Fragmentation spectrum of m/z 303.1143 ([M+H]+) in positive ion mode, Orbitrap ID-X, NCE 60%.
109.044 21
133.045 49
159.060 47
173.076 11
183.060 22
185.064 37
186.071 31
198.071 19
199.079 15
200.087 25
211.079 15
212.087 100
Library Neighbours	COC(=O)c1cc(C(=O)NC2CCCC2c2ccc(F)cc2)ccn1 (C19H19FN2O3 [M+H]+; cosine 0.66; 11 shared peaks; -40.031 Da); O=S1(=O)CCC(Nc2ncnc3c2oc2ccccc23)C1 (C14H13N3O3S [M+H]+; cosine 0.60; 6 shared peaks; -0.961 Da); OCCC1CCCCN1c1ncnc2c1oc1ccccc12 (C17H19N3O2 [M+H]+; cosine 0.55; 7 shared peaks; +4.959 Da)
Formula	C16H15FN2O3
Smiles	O=C(NCCCc1cccc(F)c1)c1ccnc(C(=O)O)c1
